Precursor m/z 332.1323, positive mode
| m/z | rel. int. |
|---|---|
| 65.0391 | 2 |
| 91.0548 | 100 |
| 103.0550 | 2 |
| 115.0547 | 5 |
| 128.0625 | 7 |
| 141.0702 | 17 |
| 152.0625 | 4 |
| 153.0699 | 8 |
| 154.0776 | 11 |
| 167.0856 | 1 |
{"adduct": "[M+H]+", "formula": "C18H21NO3S", "rdbe": "9", "smiles": "c1cccc(C2=CC3CCC(C2)N3C(=O)CS(=O)(=O)C2CC2)c1", "instrument": "Bruker timsTOF Pro 2", "collision_energy": "60 eV", "ccs": "180.2"}
